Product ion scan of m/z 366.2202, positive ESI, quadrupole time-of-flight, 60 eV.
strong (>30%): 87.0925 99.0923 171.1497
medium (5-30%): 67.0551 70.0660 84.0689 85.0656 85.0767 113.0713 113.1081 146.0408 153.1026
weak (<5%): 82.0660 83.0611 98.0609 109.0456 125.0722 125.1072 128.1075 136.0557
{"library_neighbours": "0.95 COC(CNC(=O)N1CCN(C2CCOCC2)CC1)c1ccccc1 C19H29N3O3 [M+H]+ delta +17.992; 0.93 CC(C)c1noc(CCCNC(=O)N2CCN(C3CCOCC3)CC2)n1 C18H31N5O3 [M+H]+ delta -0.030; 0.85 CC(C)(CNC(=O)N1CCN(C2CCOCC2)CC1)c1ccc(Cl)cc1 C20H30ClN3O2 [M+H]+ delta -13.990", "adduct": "[M+H]+", "candidate_formulas": "C19H28FN3O3 (+4.0 ppm), C18H36ClNO2S (-7.1 ppm), C14H28F5N3O2 (+7.5 ppm), C16H30ClF2N5 (-7.8 ppm), C17H28ClN7 (+9.5 ppm); 35 CHNOPSFCl formulas within 10 ppm", "formula": "C19H28FN3O3", "precursor_ion": "C19H29FN3O3+", "smiles": "COC(CNC(=O)N1CCN(C2CCOCC2)CC1)c1ccc(F)cc1", "name": "N-[2-(4-fluorophenyl)-2-methoxyethyl]-4-(oxan-4-yl)piperazine-1-carboxamide"}
